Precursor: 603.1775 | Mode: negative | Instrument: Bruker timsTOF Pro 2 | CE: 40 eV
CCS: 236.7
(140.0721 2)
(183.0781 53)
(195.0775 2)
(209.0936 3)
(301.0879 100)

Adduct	[2M-H]-
Formula	C12H18N2O5S
Name	3-(1,1-dioxo-1lambda6-thiomorpholine-4-carbonyl)-3-azabicyclo[4.1.0]heptane-7-carboxylic acid
Smiles	O=C(O)C1C2CCN(C(=O)N3CCS(=O)(=O)CC3)CC21
